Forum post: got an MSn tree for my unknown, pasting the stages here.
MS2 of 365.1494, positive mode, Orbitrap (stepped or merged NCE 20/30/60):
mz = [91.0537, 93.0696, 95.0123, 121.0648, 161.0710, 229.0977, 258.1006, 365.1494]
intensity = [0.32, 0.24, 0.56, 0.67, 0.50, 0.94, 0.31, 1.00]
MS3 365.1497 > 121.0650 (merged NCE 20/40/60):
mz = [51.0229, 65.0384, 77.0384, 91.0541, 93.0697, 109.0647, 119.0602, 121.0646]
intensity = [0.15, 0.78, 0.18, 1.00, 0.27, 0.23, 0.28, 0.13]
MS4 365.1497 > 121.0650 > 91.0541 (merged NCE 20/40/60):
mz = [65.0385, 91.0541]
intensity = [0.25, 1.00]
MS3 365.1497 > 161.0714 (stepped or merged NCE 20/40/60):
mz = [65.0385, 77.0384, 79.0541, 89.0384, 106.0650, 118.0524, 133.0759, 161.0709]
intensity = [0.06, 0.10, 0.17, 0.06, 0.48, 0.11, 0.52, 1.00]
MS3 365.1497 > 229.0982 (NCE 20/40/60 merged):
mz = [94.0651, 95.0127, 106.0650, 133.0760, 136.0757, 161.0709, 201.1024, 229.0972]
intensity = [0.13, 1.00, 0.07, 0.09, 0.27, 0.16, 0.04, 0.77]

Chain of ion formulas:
C21H21N2O4+ -(C13H12N2O3)-> C8H9O+ -(CH2O)-> C7H7+
C21H21N2O4+ -(C12H12O3)-> C9H9N2O+
C21H21N2O4+ -(C8H8O2)-> C13H13N2O2+
1. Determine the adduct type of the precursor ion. [M+H]+
2. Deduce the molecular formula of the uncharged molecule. C21H20N2O4
3. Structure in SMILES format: Cc1ccc(OCC(=O)Nc2ccc(NC(=O)c3ccco3)c(C)c2)cc1
